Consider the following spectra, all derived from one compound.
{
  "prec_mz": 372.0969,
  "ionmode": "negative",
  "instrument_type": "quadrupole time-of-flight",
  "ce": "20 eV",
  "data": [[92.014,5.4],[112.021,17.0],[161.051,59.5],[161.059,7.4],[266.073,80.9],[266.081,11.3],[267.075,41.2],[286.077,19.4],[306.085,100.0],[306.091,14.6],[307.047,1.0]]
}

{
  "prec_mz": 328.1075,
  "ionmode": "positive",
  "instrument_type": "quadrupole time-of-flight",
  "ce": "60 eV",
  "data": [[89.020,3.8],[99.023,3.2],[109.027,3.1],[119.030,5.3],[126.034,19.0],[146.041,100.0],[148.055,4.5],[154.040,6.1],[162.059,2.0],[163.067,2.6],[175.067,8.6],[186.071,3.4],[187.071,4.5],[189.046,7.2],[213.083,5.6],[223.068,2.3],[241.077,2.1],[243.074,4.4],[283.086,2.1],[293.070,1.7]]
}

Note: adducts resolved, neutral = 327.0987 from 372.0969 as [M+HCOO]-; 327.1002 from 328.1075 as [M+H]+.
formula	C15H13F4N3O
fragments	from the [M+H]+ precursor, 148.055 C9H7FN+, 146.041 C6H6F2NO+, 126.034 C9H4N+, 119.030 C5H5F2O+, 89.020 C4H3F2+
smiles	NC(=O)C1CN(c2ccc3ccc(F)cc3n2)CC1C(F)(F)F
name	(3S,4S)-1-(7-fluoroquinolin-2-yl)-4-(trifluoromethyl)pyrrolidine-3-carboxamide
